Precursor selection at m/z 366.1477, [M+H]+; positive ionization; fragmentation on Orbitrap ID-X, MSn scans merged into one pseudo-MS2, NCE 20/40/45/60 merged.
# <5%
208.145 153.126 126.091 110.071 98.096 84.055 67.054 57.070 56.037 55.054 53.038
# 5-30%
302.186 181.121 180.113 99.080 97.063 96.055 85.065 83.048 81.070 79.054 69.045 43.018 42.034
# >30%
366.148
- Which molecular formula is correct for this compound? C17H23N3O4S
- Structure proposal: O=S(=O)(CCOc1ccccc1)Nc1cnn(CC2CCCCO2)c1
